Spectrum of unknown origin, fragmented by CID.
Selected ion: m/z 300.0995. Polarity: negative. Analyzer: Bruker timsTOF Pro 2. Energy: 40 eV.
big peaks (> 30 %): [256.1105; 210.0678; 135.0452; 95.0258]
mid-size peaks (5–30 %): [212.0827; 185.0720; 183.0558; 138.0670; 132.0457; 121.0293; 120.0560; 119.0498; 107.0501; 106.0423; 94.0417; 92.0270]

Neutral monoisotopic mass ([M-H]-): 300.0995 + 1.0073 = 301.1068 Da
Note: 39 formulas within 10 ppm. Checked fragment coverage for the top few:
C15H15N3O4 +1.7 ppm, 100%
C13H20NO5P -3.8 ppm, 99%
C14H20ClNO4 -4.3 ppm, 99%
C9H16N7O3P +5.2 ppm, 100%
Fragment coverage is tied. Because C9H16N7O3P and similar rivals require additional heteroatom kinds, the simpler C15H15N3O4 is chosen (+1.7 ppm; RDBE 10).
Fragment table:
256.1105 C14H14N3O2-, loss of carbon dioxide (CO2)
210.0678 C12H8N3O-, loss of C3H6O3
135.0452 C8H7O2-, loss of C7H7N3O2
121.0293 C7H5O2-, loss of C8H9N3O2
95.0258 C4H3N2O-, loss of C11H11NO3
Result: 5-[2-(3-hydroxyphenyl)morpholin-4-yl]pyrazine-2-carboxylic acid | C15H15N3O4 | O=C(O)c1cnc(N2CCOC(c3cccc(O)c3)C2)cn1
This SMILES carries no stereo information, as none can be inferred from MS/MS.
